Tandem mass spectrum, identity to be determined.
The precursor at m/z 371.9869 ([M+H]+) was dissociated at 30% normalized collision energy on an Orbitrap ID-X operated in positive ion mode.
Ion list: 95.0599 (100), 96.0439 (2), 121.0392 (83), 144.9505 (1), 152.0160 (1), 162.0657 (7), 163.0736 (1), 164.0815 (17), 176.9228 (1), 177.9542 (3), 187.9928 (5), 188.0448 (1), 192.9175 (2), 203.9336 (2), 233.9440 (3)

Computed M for [M+H]+: 371.9869 - 1.0073 = 370.9796
formula_candidates=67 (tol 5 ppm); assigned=C13H10ClN3O4S2; error=-1.4 ppm; rdbe=10
Interpretation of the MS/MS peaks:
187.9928 C7H7ClNOS+, loss of C6H4N2O3S
164.0815 C8H10N3O+, loss of C5HClO3S2
162.0657 C8H8N3O+, loss of C5H3ClO3S2
121.0392 C6H5N2O+, loss of C7H6ClNO3S2
95.0599 C5H7N2+, loss of C8H4ClNO4S2
The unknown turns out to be Lornoxicam; its formula is C13H10ClN3O4S2 and its SMILES is S1(=O)(=O)c2cc(Cl)sc2C(O)=C(C(=O)Nc2ccccn2)N1C.
